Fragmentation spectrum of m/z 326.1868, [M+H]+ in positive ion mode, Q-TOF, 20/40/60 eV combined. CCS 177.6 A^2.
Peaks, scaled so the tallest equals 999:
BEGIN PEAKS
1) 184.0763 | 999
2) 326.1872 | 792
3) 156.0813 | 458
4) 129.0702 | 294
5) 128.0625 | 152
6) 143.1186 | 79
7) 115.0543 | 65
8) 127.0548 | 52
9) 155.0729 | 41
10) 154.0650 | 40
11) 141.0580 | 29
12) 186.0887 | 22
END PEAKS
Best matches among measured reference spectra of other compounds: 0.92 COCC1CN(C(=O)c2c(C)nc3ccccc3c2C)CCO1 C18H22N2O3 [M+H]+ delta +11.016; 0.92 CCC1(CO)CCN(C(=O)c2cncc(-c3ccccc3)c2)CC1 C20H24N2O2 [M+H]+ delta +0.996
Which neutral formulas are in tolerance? C12H23N9S (-0.6 ppm), C19H23N3O2 (+1.5 ppm), C15H29ClFNO3 (-7.6 ppm), C12H28FN5S2 (+7.7 ppm), C13H28ClN3O4 (+8.3 ppm); 27 CHNOPSFCl formulas within 10 ppm
Q: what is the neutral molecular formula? C19H23N3O2
Molecular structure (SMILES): Cc1nc2ccccc2c(C)c1C(=O)N1CC2OCCN(C)C2C1
